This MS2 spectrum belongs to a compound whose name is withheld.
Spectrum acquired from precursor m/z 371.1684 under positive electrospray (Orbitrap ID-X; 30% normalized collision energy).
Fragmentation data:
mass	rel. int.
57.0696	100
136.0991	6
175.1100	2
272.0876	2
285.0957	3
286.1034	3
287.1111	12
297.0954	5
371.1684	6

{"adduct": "[M+H]+", "formula": "C17H21F3N4O2", "smiles": "CC(C)(C)C(=O)Nc1ccc(N(C)C)cc1Cc1nnc(C(F)(F)F)o1"}
